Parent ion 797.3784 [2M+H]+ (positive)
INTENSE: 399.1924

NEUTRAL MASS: 398.1842
FORMULA: C22H26N2O5
FRAGMENTS: 399.1924 C22H27N2O5+
INSTRUMENT: Bruker timsTOF Pro 2
COLLISION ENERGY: 20 eV
CCS: 274.4
